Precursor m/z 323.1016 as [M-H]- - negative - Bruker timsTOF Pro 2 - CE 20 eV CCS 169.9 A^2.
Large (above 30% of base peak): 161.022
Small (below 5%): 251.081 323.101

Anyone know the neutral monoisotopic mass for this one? 324.1086
Assigned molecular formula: C16H15F3N2O2
Can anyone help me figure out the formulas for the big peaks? 161.022 C7H4F3O-
Best-matching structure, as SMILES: CC(Oc1ccccc1C(F)(F)F)C(=O)NCc1cccnc1
Exam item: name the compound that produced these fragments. N-[(pyridin-3-yl)methyl]-2-[2-(trifluoromethyl)phenoxy]propanamide
